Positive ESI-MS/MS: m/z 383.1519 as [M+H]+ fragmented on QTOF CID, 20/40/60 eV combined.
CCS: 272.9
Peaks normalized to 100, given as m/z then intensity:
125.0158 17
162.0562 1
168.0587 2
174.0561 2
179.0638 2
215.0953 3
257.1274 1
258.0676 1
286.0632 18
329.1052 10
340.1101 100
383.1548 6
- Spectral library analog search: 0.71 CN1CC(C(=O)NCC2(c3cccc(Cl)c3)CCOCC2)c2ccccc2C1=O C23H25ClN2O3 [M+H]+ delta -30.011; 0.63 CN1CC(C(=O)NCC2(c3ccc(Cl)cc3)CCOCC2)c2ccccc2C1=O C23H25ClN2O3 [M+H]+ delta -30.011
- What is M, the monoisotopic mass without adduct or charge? 382.1448
- Which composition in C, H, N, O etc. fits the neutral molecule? C22H23ClN2O2
- Top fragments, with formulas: 340.1101 C20H19ClNO2+; 329.1052 C18H18ClN2O2+; 286.0632 C16H13ClNO2+; 125.0158 C7H6Cl+
- What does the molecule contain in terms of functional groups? amide, lactam, benzene ring, aryl chloride
- Identity: N-[(2-chlorophenyl)methyl]-N-(cyclopropylmethyl)-2-methyl-1-oxo-1,2,3,4-tetrahydroisoquinoline-4-carboxamide
- Putative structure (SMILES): CN1CC(C(=O)N(Cc2ccccc2Cl)CC2CC2)c2ccccc2C1=O
